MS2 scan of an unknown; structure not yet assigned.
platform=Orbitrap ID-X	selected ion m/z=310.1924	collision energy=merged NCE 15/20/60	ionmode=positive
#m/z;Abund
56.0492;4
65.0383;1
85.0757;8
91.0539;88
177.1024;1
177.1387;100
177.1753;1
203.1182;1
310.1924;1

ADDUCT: [M+H]+
FORMULA: C19H23N3O
SMILES: Cc1cccc(NC(=O)N2CCN(Cc3ccccc3)CC2)c1
